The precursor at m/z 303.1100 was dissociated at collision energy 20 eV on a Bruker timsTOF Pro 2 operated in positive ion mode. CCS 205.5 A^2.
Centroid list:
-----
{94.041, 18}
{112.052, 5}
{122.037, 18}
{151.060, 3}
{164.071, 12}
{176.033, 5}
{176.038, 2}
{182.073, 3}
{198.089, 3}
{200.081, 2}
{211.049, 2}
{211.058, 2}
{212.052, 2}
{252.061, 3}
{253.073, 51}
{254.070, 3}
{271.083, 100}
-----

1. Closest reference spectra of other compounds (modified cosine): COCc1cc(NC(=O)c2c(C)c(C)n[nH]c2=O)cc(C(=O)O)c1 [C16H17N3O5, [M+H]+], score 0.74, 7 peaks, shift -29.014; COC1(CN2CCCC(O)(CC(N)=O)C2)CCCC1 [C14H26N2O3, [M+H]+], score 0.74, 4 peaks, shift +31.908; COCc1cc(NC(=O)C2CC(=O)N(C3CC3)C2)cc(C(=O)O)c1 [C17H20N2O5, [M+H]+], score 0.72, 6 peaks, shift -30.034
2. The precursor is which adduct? [M+H]+
3. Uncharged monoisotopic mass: 302.1015
4. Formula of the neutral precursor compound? C14H14N4O4
5. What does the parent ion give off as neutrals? CH4O (methanol) to 271.083
6. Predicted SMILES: COCc1cc(NC(=O)c2nccnc2N)cc(C(=O)O)c1
7. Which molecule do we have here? 3-(3-aminopyrazine-2-amido)-5-(methoxymethyl)benzoic acid
